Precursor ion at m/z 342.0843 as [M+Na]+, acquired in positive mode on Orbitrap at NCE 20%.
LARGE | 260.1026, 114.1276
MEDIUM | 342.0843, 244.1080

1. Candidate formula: C9H23NO7P2
2. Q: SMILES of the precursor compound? CCCCCN(C)CCC(O)(P(=O)(O)O)P(=O)(O)O
3. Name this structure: Ibandronic Acid
